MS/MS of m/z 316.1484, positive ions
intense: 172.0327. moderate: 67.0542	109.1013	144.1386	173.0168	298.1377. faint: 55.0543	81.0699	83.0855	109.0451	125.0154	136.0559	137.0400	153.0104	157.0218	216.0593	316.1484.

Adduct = [M+H]+
Neutral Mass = 315.1401
Formula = C16H23ClFNO2
Groups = alcohol, secondary amine, benzene ring, aryl fluoride, aryl chloride
Smiles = OCC(NCC(O)c1ccc(F)cc1Cl)C1CCCCC1
Instrument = Orbitrap ID-X
Collision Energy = NCE 30%
